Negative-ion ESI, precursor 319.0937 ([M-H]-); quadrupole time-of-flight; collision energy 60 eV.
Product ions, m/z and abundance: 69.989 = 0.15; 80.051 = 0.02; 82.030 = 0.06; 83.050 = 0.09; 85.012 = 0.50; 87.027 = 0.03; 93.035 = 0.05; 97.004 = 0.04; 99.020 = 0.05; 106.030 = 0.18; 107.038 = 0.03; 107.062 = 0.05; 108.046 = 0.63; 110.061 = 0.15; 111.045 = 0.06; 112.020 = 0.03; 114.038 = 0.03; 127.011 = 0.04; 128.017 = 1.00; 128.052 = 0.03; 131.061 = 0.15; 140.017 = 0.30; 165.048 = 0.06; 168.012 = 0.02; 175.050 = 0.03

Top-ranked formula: C13H18F2N2O3S. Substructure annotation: amide; alcohol; thiazole. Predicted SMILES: Cc1sc(=O)n(CC(=O)NC2CCCC(F)(F)C2O)c1C.
